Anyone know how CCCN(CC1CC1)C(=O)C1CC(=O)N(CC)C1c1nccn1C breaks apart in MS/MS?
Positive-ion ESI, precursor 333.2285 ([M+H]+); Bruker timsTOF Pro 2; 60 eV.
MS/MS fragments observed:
```
- (83.062 1000)
- (95.061 155)
- (97.077 289)
- (109.041 128)
- (110.061 127)
- (112.077 279)
- (119.061 429)
- (121.077 694)
- (123.057 264)
- (138.056 238)
- (138.103 369)
- (149.072 149)
```
Collision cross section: 183.6
